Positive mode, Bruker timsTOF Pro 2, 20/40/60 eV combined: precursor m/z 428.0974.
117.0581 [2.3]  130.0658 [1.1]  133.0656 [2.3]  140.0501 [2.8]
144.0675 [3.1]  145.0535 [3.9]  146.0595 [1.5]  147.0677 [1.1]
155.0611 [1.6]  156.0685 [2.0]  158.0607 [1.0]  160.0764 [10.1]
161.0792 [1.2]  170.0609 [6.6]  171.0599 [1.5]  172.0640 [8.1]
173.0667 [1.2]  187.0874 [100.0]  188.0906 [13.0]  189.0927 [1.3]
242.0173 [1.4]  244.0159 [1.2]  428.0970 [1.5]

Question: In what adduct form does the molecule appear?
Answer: [M+H]+
Question: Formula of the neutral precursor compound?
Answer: C21H22BrN3O2
Question: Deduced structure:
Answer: COc1ccc(-c2n[nH]cc2CN2CCOC(c3ccccc3Br)C2)cc1
